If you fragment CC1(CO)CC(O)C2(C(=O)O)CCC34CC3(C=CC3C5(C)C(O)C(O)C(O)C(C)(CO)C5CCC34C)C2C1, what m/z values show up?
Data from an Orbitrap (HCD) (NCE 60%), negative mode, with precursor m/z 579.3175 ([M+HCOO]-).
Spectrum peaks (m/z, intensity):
big peaks (30-100%)	59.0135 83.0500 87.0448 323.2362 391.2620 409.2733 485.2880
